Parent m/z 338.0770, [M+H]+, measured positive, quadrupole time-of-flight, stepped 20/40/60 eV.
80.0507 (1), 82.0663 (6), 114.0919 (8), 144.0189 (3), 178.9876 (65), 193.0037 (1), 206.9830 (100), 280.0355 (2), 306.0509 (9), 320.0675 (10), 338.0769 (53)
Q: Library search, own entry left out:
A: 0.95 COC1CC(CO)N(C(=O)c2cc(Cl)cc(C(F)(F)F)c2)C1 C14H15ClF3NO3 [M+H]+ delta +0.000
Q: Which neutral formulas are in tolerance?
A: C9H12F5N3O5 (0.0 ppm), C14H15ClF3NO3 (+1.4 ppm), C18H12FN3OS (+3.6 ppm), C11H16ClN3O7 (+6.1 ppm), C12H17FNO7P (-8.7 ppm); 96 CHNOPSFCl formulas within 10 ppm
Q: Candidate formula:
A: C14H15ClF3NO3
Q: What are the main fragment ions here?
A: 320.0675 C14H14ClF3NO2+; 306.0509 C13H12ClF3NO2+; 206.9830 C8H3ClF3O+; 178.9876 C7H3ClF3+; 114.0919 C6H12NO+
Q: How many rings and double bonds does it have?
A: 6
Q: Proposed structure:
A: COC1CC(CO)N(C(=O)c2ccc(Cl)c(C(F)(F)F)c2)C1
Q: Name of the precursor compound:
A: [(2S,4R)-1-[4-chloro-3-(trifluoromethyl)benzoyl]-4-methoxypyrrolidin-2-yl]methanol
